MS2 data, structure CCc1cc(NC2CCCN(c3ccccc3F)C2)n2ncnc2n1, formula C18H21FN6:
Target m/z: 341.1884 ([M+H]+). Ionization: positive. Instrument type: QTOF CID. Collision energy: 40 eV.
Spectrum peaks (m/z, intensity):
178.103 | 1000 C11H13FN+
176.088 | 41 C11H11FN+
150.072 | 122 C9H9FN+
136.056 | 38 C8H7FN+
124.056 | 33 C7H7FN+
122.040 | 87 C7H5FN+
